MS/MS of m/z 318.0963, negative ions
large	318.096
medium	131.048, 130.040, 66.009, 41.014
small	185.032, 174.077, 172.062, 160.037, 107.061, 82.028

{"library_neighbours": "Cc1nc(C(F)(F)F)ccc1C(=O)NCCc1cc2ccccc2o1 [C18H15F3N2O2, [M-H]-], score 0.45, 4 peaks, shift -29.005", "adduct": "[M-H]-", "formula": "C15H12F3N5", "rdbe": "11", "smiles": "FC(F)(F)c1cccc(Nc2c3c(nc4ncnn24)CCC3)c1", "instrument": "Orbitrap ID-X", "collision_energy": "NCE 20/60 merged"}
